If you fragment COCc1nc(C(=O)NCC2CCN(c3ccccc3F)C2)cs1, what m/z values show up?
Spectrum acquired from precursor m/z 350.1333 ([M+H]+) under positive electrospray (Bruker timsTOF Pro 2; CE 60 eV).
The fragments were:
• 156.012 100.0 [C6H6NO2S+]
• 124.056 57.5 [C7H7FN+]
• 122.040 42.1 [C7H5FN+]
• 176.087 37.9 [C11H11FN+]
• 126.001 37.8 [C5H4NOS+]
• 98.006 21.4 [C4H4NS+]
• 77.039 19.9 [C6H5+]
• 161.064 12.8
• 95.029 10.6 [C6H4F+]
• 136.056 9.8 [C8H7FN+]
• 162.071 9.2 [C10H9FN+]
• 148.056 8.1 [C9H7FN+]
• 135.048 7.4
• 164.087 6.9 [C10H11FN+]
• 109.045 5.6 [C7H6F+]
• 178.103 5.2 [C11H13FN+]
